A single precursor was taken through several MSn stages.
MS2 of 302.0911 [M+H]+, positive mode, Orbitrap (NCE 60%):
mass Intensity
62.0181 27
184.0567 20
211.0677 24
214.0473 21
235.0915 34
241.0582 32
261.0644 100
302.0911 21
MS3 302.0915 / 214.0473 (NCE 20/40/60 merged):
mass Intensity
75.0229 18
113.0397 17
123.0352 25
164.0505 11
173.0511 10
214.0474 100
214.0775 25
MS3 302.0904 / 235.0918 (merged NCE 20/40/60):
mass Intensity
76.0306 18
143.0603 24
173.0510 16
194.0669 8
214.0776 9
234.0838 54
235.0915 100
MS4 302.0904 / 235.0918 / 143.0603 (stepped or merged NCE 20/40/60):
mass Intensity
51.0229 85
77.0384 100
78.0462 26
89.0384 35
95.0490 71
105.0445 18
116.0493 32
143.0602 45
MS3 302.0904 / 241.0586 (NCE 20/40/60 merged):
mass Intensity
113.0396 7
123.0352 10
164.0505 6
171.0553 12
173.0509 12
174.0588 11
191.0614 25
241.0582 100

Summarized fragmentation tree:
C13H12F4N3O+, minus CHF2O gives C12H11F2N3+
C13H12F4N3O+, minus C2H4FN gives C11H8F3N2O+
{"formula": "C13H11F4N3O", "smiles": "Cc1nc(Nc2ccc(OC(F)F)cc2)cc(C(F)F)n1"}
